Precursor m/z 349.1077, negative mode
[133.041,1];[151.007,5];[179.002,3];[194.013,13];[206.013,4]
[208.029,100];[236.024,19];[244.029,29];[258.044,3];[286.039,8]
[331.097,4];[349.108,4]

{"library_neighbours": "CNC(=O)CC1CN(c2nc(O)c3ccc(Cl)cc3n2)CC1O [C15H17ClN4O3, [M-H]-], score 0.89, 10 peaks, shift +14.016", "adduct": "[M-H]-", "neutral_mass": "350.1146", "formula": "C16H19ClN4O3", "groups": "amide; alcohol; benzene ring; pyrrolidine; pyrimidine; aryl chloride", "smiles": "C(C(=O)N(C)C)C1CN(c2nc(O)c3ccc(Cl)cc3n2)CC1O", "name": "rac-2-[(3R,4S)-1-(7-chloro-4-hydroxyquinazolin-2-yl)-4-hydroxypyrrolidin-3-yl]-N,N-dimethylacetamide", "instrument": "Bruker timsTOF Pro 2", "collision_energy": "40 eV", "ccs": "181.8"}
